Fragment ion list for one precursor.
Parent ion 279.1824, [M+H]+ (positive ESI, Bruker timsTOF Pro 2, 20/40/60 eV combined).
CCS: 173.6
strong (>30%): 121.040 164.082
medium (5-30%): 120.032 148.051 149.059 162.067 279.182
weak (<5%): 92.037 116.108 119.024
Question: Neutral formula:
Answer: C14H22N4O2
Question: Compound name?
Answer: N-[6-(dimethylamino)pyridin-3-yl]-2,6-dimethylmorpholine-4-carboxamide
Question: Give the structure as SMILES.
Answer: CC1CN(C(=O)Nc2ccc(N(C)C)nc2)CC(C)O1
